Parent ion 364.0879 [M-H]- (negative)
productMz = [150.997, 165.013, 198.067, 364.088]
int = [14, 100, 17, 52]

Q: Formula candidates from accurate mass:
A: C12H21Cl2N7S (-1.2 ppm), C18H15N5O2S (+1.5 ppm), C10H13F6N5O3 (+8.0 ppm), C15H17Cl2N7 (+8.0 ppm); 117 CHNOPSFCl formulas within 10 ppm
Q: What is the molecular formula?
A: C18H15N5O2S
Q: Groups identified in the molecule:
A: amide, benzene ring, thiophene, pyrazole, pyrimidine
Q: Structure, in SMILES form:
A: O=C(Cn1cnc2sccc2c1=O)NCc1cnn(-c2ccccc2)c1
Q: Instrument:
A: Bruker timsTOF Pro 2
Q: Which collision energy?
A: 20 eV
Q: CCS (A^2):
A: 187.3
